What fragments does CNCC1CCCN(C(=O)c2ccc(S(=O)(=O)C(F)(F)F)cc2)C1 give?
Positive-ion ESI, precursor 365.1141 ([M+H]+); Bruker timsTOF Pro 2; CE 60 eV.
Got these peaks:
abundant [> 30 %]: [104.026]
less abundant [5–30 %]: [76.031 / 236.984]
low abundance [≤ 5 %]: [119.073 / 167.989 / 173.121 / 201.116]
Ion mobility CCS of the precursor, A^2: 184.6
